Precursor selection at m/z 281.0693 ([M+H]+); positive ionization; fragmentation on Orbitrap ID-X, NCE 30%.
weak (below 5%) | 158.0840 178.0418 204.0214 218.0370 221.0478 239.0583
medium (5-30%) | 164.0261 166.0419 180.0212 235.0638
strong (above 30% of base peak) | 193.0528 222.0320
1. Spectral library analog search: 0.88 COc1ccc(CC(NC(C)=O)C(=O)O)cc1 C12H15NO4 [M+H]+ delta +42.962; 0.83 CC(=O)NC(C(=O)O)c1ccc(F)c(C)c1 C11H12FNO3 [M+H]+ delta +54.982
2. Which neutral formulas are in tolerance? C12H5FN8 (-0.3 ppm), C5H15Cl2FN6O2 (+1.0 ppm), C6H12F4N4O2S (+1.1 ppm), C13H13ClN2O3 (+2.0 ppm); 21 CHNOPSFCl formulas within 5 ppm
3. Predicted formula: C13H13ClN2O3
4. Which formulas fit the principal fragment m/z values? 235.0638 C12H12ClN2O+, 222.0320 C11H9ClNO2+, 193.0528 C10H10ClN2+, 166.0419 C9H9ClN+, 164.0261 C9H7ClN+
5. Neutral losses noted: CH2O2 (formic acid (or H2O + CO)) to 235.0638
6. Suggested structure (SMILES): CC(=O)NC(Cc1c[nH]c2c(Cl)cccc12)C(=O)O
